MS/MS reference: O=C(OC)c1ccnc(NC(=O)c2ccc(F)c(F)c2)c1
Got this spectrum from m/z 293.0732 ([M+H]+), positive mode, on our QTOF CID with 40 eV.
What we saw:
No.	mass/charge	abundance	assignment
1	76.0185	25	C5H2N+
2	78.0341	25	C5H4N+
3	93.0209	32	C5H3NO+
4	104.0135	78	C6H2NO+
5	108.0445	135	C6H6NO+
6	113.0201	376	C6H3F2+
7	136.0399	353	C7H6NO2+
8	141.0152	1000	C7H3F2O+
9	154.0508	33
CCS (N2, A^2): 163.5
